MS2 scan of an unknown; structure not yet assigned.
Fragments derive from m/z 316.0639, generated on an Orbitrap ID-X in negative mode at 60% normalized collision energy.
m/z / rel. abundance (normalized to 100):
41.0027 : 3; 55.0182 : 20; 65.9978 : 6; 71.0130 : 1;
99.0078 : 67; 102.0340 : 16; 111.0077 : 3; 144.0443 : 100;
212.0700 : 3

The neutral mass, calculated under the [M-H]- assumption, is 316.0639 + 1.0073 = 317.0712 Da.
Taking C16H15NO4S from the 30 candidates at 5 ppm (-3.2 ppm error, RDBE 10).
MS2 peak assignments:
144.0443 C9H6NO-, loss of C7H8O3S
99.0078 C4H3O3-, loss of C12H11NOS
65.9978 C3NO-, loss of C13H14O3S
55.0182 C3H3O-, loss of C13H11NO3S
Everything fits (8-benzoyl-5-oxo-2,3,6,7-tetrahydro-5H-[1,3]thiazolo[3,2-a]pyridin-6-yl)acetic acid, C16H15NO4S, SMILES O=C(O)CC1CC(C(=O)c2ccccc2)=C2SCCN2C1=O.
